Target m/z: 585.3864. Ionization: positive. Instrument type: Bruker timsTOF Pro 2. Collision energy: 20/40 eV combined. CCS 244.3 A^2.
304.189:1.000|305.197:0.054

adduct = [2M+Na]+
formula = C16H27NO3
precursor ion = C32H54N2NaO6+
